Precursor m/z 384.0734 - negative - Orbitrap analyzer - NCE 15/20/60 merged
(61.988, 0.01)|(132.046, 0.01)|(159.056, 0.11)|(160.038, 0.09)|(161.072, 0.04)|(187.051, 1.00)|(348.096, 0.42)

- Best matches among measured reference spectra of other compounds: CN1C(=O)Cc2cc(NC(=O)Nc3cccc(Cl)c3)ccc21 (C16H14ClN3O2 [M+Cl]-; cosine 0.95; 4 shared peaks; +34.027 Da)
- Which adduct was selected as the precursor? [M+Cl]-
- Formulas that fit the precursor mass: C8H16F4N7O2P (+0.2 ppm), C17H14F3N3O2 (+0.5 ppm), C10H23NO10S (-0.8 ppm), C14H15F4N3O3 (-2.7 ppm), C11H24FNO6S2 (+3.1 ppm); 46 CHNOPSFCl formulas within 5 ppm
- Which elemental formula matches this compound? C17H14F3N3O2
- Peak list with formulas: 348.096 C17H13F3N3O2-; 161.072 C9H9N2O-; 160.038 C7H5F3N-; 159.056 C9H7N2O-
- Please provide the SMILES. Cc1cc(C)n(CC(=O)Nc2ccccc2C(F)(F)F)c(=O)c1C#N
